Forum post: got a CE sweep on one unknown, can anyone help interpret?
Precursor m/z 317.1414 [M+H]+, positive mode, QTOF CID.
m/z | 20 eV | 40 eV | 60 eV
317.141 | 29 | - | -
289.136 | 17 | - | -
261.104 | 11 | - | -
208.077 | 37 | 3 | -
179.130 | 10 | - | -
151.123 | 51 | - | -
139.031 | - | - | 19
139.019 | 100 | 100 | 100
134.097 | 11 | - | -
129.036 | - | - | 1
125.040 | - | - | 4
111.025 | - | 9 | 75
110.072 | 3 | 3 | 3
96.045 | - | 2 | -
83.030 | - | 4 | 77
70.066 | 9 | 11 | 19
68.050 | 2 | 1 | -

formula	C16H17FN4O2
smiles	c1cc(C(=O)N2CCC(n3cc(C4CC4)nn3)C2)cc(F)c1O
